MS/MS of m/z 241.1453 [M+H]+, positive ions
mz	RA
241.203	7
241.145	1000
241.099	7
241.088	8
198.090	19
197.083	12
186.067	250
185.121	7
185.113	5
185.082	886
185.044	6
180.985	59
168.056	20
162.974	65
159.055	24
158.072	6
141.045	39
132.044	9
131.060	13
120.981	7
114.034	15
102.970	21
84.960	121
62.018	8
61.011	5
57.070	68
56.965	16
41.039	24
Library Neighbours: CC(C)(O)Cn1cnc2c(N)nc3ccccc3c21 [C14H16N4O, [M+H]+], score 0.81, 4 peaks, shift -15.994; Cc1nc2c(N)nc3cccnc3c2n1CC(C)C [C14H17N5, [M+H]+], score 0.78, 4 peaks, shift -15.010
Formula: C14H16N4
Neutral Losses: C4H8 (butene) to 185.082
Smiles: CC(C)Cn1cnc2c(N)nc3ccccc3c21
Name: Imiquimod
Instrument: Orbitrap ID-X
Collision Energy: merged NCE 20/45/60
